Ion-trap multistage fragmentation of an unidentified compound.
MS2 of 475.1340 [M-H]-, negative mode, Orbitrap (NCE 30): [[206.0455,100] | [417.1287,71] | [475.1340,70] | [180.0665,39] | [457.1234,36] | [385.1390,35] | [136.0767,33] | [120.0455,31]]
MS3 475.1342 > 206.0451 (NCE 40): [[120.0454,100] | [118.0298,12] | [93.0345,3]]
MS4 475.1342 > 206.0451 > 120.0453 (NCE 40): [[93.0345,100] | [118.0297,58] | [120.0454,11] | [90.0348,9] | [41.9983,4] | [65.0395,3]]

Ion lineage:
C22H23N2O10- -(C12H15NO6)-> C10H8NO4- -(C3H2O3)-> C7H6NO-
formula: C22H24N2O10
class: Carboxylic acids and derivatives / Tetracarboxylic acids and derivatives
smiles: c1(N(CC(=O)O)CC(=O)O)ccccc1OCCOc1ccccc1N(CC(=O)O)CC(=O)O
name: BAPTA
